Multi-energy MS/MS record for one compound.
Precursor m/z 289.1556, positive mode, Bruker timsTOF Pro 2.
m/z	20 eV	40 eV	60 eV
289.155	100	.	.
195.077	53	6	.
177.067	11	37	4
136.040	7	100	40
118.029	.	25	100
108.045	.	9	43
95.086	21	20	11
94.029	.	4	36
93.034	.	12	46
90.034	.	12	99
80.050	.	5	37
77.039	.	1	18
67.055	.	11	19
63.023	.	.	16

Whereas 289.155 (C16H21N2O3+) is the most intense fragment under gentle conditions, 118.029 (C7H4NO+) prevails under harsh ones.
Adduct:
[M+H]+
MS2 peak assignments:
195.077 C9H11N2O3+; 177.067 C9H9N2O2+; 136.040 C7H6NO2+; 118.029 C7H4NO+; 108.045 C6H6NO+; 95.086 C7H11+; 94.029 C5H4NO+; 93.034 C6H5O+
Formula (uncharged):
C16H20N2O3
Any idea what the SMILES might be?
Cc1nc(C(=O)N(C)CC2CC=CCC2)ccc1C(=O)O
